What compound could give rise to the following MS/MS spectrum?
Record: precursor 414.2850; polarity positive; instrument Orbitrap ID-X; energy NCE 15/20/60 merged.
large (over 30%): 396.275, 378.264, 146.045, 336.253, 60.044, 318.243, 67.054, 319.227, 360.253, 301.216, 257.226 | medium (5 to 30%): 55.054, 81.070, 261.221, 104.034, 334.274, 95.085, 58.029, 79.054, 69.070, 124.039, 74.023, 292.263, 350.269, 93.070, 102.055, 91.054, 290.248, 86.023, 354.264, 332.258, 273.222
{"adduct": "[M+H-H2O]+", "neutral_mass": "431.2883", "precursor_ion": "C22H40NO6+", "fragments": "396.275 C22H38NO5+; 378.264 C22H36NO4+; 146.045 C5H8NO4+", "neutral_losses": "H2O (water) to 396.275, H4O2 (two waters) to 378.264", "formula": "C22H41NO7", "rdbe": "3", "class": "Fatty acids and conjugates", "groups": "carboxylic acid, ester, alcohol, primary amine", "smiles": "CCCCCCC(O)CCCCCCC=CC(O)C(OC(C)=O)C(O)C(N)C(=O)O", "name": "Fumifungin", "reported_from": "Aspergillus fumigatus"}
